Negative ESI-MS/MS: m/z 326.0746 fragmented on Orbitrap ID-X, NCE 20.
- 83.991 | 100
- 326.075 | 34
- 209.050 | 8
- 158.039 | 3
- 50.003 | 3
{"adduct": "[M-H]-", "formula": "C12H17N5O2S2", "fragments": "209.050 C8H9N4OS-; 158.039 C5H8N3OS-; 83.991 C3H2NS-", "groups": "amide, methoxy", "smiles": "COCCc1nsc(NC(C)CNC(=O)c2ccsn2)n1"}
